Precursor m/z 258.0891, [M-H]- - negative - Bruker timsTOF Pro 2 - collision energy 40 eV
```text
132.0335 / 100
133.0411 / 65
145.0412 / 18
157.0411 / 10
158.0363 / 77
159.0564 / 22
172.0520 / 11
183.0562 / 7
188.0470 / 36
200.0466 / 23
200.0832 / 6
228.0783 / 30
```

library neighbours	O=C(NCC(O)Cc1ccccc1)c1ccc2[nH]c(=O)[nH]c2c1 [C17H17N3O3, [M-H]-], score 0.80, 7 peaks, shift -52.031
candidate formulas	C6H19ClN5O2P (-0.4 ppm), C13H13N3O3 (+2.6 ppm), C11H15F2N3S (+3.5 ppm), C8H14ClN7O (+5.9 ppm), C13H13F4N (-7.9 ppm); 21 CHNOPSFCl formulas within 10 ppm
formula	C13H13N3O3
name	5-{6-oxa-1-azaspiro[3.3]heptane-1-carbonyl}-2,3-dihydro-1H-1,3-benzodiazol-2-one
smiles	O=C(c1ccc2[nH]c(=O)[nH]c2c1)N1CCC12COC2
